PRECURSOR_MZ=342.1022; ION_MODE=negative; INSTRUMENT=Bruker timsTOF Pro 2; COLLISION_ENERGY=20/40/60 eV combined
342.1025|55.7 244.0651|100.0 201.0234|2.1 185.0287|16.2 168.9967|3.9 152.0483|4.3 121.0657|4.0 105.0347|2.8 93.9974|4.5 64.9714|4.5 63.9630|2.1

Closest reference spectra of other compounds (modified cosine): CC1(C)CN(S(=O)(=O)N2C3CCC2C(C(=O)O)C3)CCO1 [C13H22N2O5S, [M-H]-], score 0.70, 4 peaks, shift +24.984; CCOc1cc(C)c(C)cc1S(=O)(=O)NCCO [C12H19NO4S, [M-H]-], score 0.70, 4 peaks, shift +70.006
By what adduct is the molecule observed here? [M-H]-
Formulas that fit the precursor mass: C15H21NO6S (+1.5 ppm), C16H17N5O2S (-2.4 ppm), C10H16F3N5O5 (-2.6 ppm), C8H16ClF2N9O2 (+3.3 ppm), C23H18ClN (-9.6 ppm); 70 CHNOPSFCl formulas within 10 ppm
Q: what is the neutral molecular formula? C15H21NO6S
Assign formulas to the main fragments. 244.0651 C10H14NO4S-; 185.0287 C8H9O3S-; 64.9714 HO2S-
Loss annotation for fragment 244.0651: C5H6O2
Give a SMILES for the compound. COCc1ccc(OC)c(S(=O)(=O)N(C)C2CC(C(=O)O)C2)c1
